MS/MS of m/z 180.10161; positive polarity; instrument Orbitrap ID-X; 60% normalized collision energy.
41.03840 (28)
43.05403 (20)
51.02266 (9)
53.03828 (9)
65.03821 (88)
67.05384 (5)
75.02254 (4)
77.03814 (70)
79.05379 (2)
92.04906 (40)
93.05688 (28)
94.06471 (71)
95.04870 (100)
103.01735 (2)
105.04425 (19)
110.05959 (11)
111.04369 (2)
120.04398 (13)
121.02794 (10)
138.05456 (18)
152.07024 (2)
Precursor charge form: [M+H]+. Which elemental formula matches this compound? C10H13NO2. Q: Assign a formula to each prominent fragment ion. 95.04870 C6H7O+, 94.06471 C6H8N+, 93.05688 C6H7N+, 92.04906 C6H6N+, 77.03814 C6H5+. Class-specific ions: 77.03814 = phenyl. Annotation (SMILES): CC(C)Nc1cccc(C(=O)O)c1.
